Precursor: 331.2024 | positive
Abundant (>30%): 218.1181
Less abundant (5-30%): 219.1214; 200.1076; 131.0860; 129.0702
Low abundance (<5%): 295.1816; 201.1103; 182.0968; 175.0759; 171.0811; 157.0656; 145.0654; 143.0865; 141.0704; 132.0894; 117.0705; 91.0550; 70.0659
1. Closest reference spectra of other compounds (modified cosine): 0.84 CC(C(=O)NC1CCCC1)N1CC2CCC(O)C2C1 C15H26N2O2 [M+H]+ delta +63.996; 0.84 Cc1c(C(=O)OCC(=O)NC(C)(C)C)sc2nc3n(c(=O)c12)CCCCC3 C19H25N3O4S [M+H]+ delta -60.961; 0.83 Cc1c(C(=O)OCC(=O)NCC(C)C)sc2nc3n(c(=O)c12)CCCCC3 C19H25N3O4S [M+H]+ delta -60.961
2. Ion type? [M+H]+
3. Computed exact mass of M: 330.1943
4. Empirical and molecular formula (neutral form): C19H26N2O3
5. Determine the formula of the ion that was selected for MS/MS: C19H27N2O3+
6. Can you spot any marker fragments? 91.0550 = benzyl/tropylium
7. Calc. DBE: 8
8. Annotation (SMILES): O=C(CN1CCC(c2ccccc2C(=O)O)CC1)NCC1CCC1
9. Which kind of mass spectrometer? Bruker timsTOF Pro 2
10. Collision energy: 40 eV
11. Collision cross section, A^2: 190.4
